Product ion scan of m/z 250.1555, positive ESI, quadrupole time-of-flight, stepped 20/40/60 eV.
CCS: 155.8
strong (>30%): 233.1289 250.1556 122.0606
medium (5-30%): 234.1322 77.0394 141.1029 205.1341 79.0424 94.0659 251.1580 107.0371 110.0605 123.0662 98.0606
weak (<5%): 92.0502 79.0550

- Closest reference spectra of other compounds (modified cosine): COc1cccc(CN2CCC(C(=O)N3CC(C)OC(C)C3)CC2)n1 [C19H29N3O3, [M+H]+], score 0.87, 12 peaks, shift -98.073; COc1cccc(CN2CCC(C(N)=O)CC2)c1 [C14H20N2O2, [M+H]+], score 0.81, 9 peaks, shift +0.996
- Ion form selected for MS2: [M+H]+
- Neutral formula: C13H19N3O2
- Peak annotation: 233.1289 C13H17N2O2+, 205.1341 C12H17N2O+, 141.1029 C7H13N2O+, 122.0606 C7H8NO+, 107.0371 C6H5NO+, 94.0659 C6H8N+, 79.0424 C5H5N+, 77.0394 C6H5+
- Which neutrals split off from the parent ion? H3N (ammonia) to 233.1289; CH3NO (formamide (or NH3 + CO)) to 205.1341
- Notes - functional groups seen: amide, methoxy, tertiary amine, pyridine, piperidine
- Which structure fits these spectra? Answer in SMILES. C(c1cccc(OC)n1)N1CCC(C(N)=O)CC1
